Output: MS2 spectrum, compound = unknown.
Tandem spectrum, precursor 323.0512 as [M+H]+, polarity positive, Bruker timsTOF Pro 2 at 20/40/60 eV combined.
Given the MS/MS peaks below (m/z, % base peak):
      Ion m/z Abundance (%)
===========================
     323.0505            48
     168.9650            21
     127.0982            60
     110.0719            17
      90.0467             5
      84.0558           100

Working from [M+H]+: M = 323.0512 - 1.0073 = 322.0439 Da.
Elemental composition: C13H15BrN4O, +3.1 ppm, RDBE 8.
Assign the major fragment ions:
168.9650 C7H6Br+, loss of C6H10N4O
127.0982 C5H11N4+, loss of C8H5BrO
110.0719 C5H8N3+, loss of C8H8BrNO
90.0467 C7H6+, loss of C6H10BrN4O
84.0558 C3H6N3+, loss of C10H10BrNO
Rough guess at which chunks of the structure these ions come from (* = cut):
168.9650 *Cc1cccc(Br)c1
127.0982 *NC(C)c1nncn1C
110.0719 *C(C)c1nncn1C
90.0467 *Cc1cccc(*)c1
Record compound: 2-(3-bromophenyl)-N-[1-(4-methyl-4H-1,2,4-triazol-3-yl)ethyl]acetamide [C13H15BrN4O] CC(NC(=O)Cc1cccc(Br)c1)c1nncn1C
